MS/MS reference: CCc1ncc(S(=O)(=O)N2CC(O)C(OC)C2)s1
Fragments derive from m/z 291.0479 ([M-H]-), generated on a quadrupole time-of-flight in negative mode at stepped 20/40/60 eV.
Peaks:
#1 66.033,3
#2 66.037,3
#3 82.031,3
#4 114.055,11
#5 116.071,23
#6 180.034,100
#7 291.045,5
